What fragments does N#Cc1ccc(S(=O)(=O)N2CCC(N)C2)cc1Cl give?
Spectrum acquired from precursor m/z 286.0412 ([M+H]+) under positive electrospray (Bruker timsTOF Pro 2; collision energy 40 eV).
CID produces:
m/z        intensity
100.019    16
135.996    100
154.006    4
164.002    62
199.957    5
CCS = 171.5
